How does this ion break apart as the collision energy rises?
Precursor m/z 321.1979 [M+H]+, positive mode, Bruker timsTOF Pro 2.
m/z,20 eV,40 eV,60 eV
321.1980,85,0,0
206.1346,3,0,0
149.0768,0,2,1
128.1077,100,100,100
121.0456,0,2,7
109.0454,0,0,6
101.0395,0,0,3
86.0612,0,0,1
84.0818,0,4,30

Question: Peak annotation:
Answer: 128.1077 C7H14NO+, 84.0818 C5H10N+
Question: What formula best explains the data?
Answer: C18H25FN2O2
Question: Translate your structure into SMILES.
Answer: CC(C)(C(=O)NCC1(c2ccc(F)cc2)CC1)N1CCOCC1
